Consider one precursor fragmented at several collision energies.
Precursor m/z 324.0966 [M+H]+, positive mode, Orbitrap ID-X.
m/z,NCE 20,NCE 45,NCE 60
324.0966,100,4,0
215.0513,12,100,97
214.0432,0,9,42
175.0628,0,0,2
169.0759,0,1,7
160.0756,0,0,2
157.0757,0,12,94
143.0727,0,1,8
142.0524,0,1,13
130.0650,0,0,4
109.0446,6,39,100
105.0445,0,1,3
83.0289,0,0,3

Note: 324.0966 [C18H15FN3S+] is the top peak at low CE, replaced by 109.0446 [C7H6F+] once the energy is high.
fragments: 215.0513 C11H9N3S+, 214.0432 C11H8N3S+, 109.0446 C7H6F+
formula: C18H14FN3S
smiles: c1ccc(CSc2nnc3cc(C)c4ccccc4n23)c(F)c1
